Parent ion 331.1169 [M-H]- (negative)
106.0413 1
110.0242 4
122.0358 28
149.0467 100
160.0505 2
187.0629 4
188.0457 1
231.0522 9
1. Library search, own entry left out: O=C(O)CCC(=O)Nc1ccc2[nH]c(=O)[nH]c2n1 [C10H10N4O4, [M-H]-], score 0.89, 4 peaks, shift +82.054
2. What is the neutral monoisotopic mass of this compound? 332.1233
3. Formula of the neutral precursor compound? C14H16N6O4
4. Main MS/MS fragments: 231.0522 C10H7N4O3-, 187.0629 C9H7N4O-, 149.0467 C6H5N4O-, 110.0242 C5H4NO2-
5. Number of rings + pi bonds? 10
6. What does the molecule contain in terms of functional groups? amide, pyridine, imidazole
7. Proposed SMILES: NC(=O)C1CN(C(=O)CCC(=O)Nc2ccc3[nH]c(=O)[nH]c3n2)C1
8. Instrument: Bruker timsTOF Pro 2
9. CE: 40 eV
10. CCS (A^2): 172.6
